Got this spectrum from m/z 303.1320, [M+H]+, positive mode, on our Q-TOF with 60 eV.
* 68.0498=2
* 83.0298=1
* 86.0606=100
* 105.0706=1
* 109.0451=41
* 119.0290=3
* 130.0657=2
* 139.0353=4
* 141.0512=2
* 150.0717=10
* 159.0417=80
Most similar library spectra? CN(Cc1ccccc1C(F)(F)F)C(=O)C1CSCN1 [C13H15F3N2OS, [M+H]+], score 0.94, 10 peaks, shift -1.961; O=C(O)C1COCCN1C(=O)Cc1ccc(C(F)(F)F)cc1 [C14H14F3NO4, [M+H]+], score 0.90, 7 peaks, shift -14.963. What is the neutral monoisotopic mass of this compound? 302.1242. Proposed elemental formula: C14H17F3N2O2. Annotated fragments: 159.0417 C8H6F3+; 109.0451 C7H6F+; 86.0606 C4H8NO+. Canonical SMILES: CN(Cc1ccccc1C(F)(F)F)C(=O)C1COCCN1.
